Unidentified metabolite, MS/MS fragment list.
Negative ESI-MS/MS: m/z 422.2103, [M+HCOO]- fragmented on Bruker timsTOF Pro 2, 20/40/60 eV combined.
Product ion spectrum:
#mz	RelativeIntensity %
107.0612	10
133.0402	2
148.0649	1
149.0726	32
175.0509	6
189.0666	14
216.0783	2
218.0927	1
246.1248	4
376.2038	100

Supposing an [M+HCOO]- ion, M works out to 422.2103 - 44.9982 = 377.2121 Da.
Of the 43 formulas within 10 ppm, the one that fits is C23H27N3O2 (+4.7 ppm, RDBE 12).
Peak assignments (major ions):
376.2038 C23H26N3O2-, loss of formic acid from the adduct (CH2O2)
246.1248 C13H16N3O2-, loss of C11H12O2
189.0666 C10H9N2O2-, loss of C14H19NO2
175.0509 C9H7N2O2-, loss of C15H21NO2
149.0726 C8H9N2O-, loss of C16H19NO3
107.0612 C6H7N2-, loss of C18H21NO4
Structural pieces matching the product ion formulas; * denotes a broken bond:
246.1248 *N(CC(=O)Nc1cccc(NC(C)=O)c1)C1CC1
189.0666 *CC(=O)Nc1cccc(NC(C)=O)c1
175.0509 *C(=O)Nc1cccc(NC(C)=O)c1
149.0726 *Nc1cccc(NC(C)=O)c1
It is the C23H27N3O2 compound drawn as CC(=O)Nc1cccc(NC(=O)CN(C2CC2)C2CCCc3ccccc32)c1.
